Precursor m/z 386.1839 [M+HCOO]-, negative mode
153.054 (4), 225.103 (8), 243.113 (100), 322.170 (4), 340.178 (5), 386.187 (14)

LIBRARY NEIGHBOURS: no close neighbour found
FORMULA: C18H23N5O2
PRECURSOR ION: C19H24N5O4-
FRAGMENTS: 340.178 C18H22N5O2-; 243.113 C14H15N2O2-; 225.103 C14H13N2O-
RDBE: 10
SMILES: c1(C2CC2)ncccc1C(=O)N1CCCC(O)(Cc2nncn2C)C1
INSTRUMENT: Bruker timsTOF Pro 2
COLLISION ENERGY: 20 eV
CCS: 189.0
